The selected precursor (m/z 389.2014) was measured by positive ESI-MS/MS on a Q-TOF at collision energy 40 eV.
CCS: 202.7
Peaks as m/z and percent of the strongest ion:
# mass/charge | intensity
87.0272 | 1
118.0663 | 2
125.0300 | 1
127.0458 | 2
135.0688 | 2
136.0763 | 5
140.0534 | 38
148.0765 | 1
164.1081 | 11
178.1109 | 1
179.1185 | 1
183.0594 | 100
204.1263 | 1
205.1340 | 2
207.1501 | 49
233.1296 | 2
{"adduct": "[M+H]+", "formula": "C20H28N4O2S", "smiles": "CCOc1ccccc1N1CCN(C(=O)NCCc2ncc(CC)s2)CC1"}
